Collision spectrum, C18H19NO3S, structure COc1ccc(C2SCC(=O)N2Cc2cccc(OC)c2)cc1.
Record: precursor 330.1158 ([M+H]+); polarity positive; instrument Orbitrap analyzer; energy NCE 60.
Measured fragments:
# s (>30%)
121.0643 [C8H9O+]
# m (5-30%)
44.9793 [CHS+], 91.0538 [C7H7+], 95.0487 [C6H7O+], 109.0643 [C7H9O+], 136.0752 [C8H10NO+], 151.0210 [C8H7OS+]
# w (<5%)
74.0055 [C2H4NS+], 102.0003 [C3H4NOS+], 123.0261 [C7H7S+]
